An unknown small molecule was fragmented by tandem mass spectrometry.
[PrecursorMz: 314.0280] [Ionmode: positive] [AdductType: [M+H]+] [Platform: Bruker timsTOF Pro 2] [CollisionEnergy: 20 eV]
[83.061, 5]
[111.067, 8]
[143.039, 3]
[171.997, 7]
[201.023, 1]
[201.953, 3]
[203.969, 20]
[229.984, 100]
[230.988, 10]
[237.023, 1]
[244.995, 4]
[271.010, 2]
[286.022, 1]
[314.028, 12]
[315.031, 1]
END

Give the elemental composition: C11H9ClFN5OS. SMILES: CC(Sc1nc2cc(F)cc(Cl)c2o1)c1nnnn1C.
